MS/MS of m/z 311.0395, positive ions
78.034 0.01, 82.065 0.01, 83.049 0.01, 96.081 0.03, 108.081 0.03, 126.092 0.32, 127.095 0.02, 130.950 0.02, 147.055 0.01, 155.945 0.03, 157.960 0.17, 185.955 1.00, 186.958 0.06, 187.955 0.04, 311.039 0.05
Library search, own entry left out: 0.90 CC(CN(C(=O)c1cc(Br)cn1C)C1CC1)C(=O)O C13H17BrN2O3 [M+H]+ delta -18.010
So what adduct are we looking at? [M+H]+
Top-ranked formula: C13H15BrN2O2
What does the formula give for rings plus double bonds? 7
Present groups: amide, pyridine, morpholine, aryl bromide
What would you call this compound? 3-bromo-5-{octahydrocyclopenta[b][1,4]oxazine-4-carbonyl}pyridine
Enter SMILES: O=C(c1cncc(Br)c1)N1CCOC2CCCC21
Instrument: Bruker timsTOF Pro 2
Which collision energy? 40 eV
CCS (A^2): 166.0
